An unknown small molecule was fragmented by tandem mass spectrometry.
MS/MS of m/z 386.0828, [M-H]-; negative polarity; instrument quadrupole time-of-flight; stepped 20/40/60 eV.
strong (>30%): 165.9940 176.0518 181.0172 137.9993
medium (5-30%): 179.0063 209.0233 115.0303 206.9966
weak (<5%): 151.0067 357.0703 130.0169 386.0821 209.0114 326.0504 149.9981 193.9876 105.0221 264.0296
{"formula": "C18H15ClFN5O2", "smiles": "COc1cc(-n2cnnn2)c(Cl)cc1C(=O)NC1CC1c1cccc(F)c1"}
